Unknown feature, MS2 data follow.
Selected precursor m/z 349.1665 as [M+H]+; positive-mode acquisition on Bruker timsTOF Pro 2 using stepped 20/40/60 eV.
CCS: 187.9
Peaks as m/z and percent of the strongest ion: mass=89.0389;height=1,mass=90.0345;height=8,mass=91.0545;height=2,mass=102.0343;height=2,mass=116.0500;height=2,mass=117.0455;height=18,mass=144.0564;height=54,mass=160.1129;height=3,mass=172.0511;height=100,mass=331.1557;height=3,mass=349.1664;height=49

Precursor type [M+H]+; M(neutral) = 349.1665 - 1.0073 = 348.1592 Da.
64 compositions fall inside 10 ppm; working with C20H20N4O2 (+1.7 ppm; RDBE 13).
With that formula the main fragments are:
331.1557 C20H19N4O+, loss of water (H2O)
172.0511 C9H6N3O+, loss of C11H15NO
160.1129 C11H14N+, loss of C9H7N3O2
144.0564 C8H6N3+, loss of C12H15NO2
90.0345 C6H4N+, loss of C14H17N3O2
The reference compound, O=C(c1ccc(-c2ncn[nH]2)cc1)N1CCC(CO)(c2ccccc2)C1, has the formula C20H20N4O2.
